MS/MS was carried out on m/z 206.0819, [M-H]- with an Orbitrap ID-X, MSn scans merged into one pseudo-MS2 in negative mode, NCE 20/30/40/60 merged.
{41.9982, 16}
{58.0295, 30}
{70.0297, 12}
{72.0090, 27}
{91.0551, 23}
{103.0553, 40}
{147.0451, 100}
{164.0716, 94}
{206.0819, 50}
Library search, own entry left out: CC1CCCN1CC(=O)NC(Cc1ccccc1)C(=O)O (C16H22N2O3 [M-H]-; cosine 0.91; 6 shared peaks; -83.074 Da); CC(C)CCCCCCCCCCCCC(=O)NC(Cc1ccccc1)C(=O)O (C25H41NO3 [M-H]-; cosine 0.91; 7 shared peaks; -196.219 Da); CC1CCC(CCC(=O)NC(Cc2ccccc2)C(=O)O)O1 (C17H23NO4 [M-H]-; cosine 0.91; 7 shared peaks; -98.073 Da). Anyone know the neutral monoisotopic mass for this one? 207.0895. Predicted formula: C11H13NO3. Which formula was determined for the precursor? C11H12NO3-. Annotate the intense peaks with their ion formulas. 164.0716 C9H10NO2-, 147.0451 C9H7O2-, 103.0553 C8H7-, 72.0090 C2H2NO2-, 58.0295 C2H4NO-. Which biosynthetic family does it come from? Amino acids and Peptides > Small peptides. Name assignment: N-Acetyl-DL-phenylalanine. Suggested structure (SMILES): CC(=O)NC(Cc1ccccc1)C(=O)O. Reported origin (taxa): Caenorhabditis elegans.
